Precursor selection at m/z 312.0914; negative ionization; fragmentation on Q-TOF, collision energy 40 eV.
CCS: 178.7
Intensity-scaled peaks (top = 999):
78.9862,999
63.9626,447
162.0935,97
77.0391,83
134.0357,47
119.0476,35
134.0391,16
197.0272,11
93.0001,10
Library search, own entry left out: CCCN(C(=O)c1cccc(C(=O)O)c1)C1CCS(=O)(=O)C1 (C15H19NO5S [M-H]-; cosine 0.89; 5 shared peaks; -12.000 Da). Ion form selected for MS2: [M-H]-. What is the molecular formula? C14H19NO5S. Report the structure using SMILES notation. CC(C)N(CCS(C)(=O)=O)C(=O)c1ccc(C(=O)O)cc1.
